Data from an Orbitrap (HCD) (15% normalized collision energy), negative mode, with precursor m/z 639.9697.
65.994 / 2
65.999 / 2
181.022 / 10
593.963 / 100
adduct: [M+HCOO]-
formula: C20H14Cl3F6N3O3S
neutral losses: CH2O2 (formic acid from the adduct) to 593.963
smiles: Cc1cc(C2=NOC(c3cc(Cl)c(Cl)c(Cl)c3)(C(F)(F)F)C2)sc1C(=O)NCC(=O)NCC(F)(F)F
name: Lotilaner
